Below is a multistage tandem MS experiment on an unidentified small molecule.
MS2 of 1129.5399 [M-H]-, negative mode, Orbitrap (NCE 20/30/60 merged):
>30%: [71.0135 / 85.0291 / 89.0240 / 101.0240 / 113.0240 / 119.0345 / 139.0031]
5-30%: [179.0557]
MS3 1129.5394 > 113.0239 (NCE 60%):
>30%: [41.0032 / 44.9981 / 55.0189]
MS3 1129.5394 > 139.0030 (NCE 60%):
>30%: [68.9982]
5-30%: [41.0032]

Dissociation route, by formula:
C55H85O24- -(C50H80O21)-> C5H5O3-
1. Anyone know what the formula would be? C55H86O24
2. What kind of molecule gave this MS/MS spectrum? Terpene glycosides
3. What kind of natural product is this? Terpenoids; Triterpenoids; Oleanane triterpenoids
4. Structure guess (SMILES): CC=C(C)C(=O)OC1C(OC(C)=O)C2(CO)C(O)CC3(C)C(=CCC4C5(C)CCC(OC6OC(C(=O)O)C(OC7OC(CO)C(O)C(O)C7O)C(O)C6OC6OC(CO)C(O)C(O)C6O)C(C)(CO)C5CCC43C)C2CC1(C)C
5. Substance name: Escin
6. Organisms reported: Aesculus hippocastanum, Aesculus chinensis and 2 more
